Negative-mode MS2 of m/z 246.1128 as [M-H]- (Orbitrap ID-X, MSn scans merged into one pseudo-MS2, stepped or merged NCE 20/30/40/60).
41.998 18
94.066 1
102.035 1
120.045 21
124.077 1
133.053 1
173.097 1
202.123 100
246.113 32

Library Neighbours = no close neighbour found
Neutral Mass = 247.1208
Candidate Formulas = C9H18ClN5O (+0.4 ppm), C9H17F4NO2 (+2.2 ppm), C14H17NO3 (-3.1 ppm); 6 CHNOPSFCl formulas within 5 ppm
Formula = C14H17NO3
Fragments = 202.123 C13H16NO-; 120.045 C7H6NO-; 41.998 CNO-
Neutral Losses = CO2 (carbon dioxide) to 202.123
Groups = carboxylic acid; amide; benzene ring; piperidine
Smiles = CC1(C(=O)O)CCCN(C(=O)c2ccccc2)C1
